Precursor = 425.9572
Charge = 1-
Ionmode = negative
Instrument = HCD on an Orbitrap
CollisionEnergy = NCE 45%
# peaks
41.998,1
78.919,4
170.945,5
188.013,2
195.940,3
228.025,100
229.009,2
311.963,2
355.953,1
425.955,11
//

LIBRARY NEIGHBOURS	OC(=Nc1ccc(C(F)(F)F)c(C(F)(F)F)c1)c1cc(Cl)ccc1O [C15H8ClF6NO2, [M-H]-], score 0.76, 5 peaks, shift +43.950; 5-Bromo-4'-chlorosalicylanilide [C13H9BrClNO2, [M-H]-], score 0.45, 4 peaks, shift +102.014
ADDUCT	[M-H]-
FORMULA	C15H8BrF6NO2
FRAGMENTS	228.025 C8H4F6N-, 195.940 C7H3BrNO-, 170.945 C6H4BrO-, 78.919 Br-
DIAGNOSTIC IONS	78.919 = bromide
SMILES	O=C(Nc1cc(C(F)(F)F)ccc1C(F)(F)F)c1cc(Br)ccc1O
